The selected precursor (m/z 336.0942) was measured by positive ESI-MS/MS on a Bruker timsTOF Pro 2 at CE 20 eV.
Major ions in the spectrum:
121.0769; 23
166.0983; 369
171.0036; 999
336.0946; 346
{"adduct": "[M+H]+", "formula": "C16H18ClN3OS", "fragments": "171.0036 C8H8ClS+, 166.0983 C8H12N3O+", "groups": "amide; thiophene; pyrazole; aryl chloride", "smiles": "O=C(NC1CCCc2sc(Cl)cc21)C1CCc2[nH]ncc2C1", "name": "N-(2-chloro-4,5,6,7-tetrahydro-1-benzothiophen-4-yl)-4,5,6,7-tetrahydro-1H-indazole-5-carboxamide"}
